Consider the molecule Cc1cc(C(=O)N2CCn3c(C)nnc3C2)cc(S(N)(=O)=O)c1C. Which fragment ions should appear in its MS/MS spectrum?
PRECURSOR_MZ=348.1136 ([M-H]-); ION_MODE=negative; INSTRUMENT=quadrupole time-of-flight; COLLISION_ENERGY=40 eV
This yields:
79.9814	230 = H2NO2S-
184.0448	77 = C8H10NO2S-
189.1025	106
222.0229	107 = C10H8NO3S-
227.0504	158 = C9H11N2O3S-
237.0343	48 = C10H9N2O3S-
238.0423	40
253.0668	999 = C11H13N2O3S-
